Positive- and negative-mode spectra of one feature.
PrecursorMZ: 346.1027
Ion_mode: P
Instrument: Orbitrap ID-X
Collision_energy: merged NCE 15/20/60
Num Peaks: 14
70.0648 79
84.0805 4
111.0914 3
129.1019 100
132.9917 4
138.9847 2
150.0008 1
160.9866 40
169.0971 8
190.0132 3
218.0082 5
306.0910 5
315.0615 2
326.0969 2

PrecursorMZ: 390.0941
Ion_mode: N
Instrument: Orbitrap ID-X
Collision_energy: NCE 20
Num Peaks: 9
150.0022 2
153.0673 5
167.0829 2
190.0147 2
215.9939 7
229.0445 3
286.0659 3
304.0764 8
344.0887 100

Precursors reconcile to 345.0954 from 346.1027 as [M+H]+, 345.0959 from 390.0941 as [M+HCOO]-.
Molecular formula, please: C14H17F2N3O3S
What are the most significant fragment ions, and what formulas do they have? from the [M+H]+ precursor, 306.0910 C14H16N3O3S+; 169.0971 C8H13N2O2+; 160.9866 C6H3F2OS+; 129.1019 C6H13N2O+; 70.0648 C4H8N+
Structure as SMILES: CNC(=O)C1CCCN1C(=O)CNC(=O)c1ccsc1C(F)F
